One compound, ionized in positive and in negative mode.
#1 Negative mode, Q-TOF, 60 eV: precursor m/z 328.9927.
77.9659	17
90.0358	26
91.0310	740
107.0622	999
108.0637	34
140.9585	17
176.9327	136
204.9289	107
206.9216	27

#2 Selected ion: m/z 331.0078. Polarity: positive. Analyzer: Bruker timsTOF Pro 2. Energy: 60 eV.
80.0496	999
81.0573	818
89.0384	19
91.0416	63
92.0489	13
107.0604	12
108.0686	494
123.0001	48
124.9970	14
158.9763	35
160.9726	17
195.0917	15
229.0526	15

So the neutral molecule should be 330.0000 from 328.9927 as [M-H]-, 330.0005 from 331.0078 as [M+H]+.
Molecular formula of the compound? C13H12Cl2N2O2S
What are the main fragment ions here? from the [M-H]- precursor, 204.9289 C7H3Cl2OS-; 176.9327 C6H3Cl2S-; 107.0622 C6H7N2-; 91.0310 C5H3N2-
Molecular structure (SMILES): Cc1cccc(NS(=O)(=O)c2cc(Cl)c(Cl)cc2C)n1
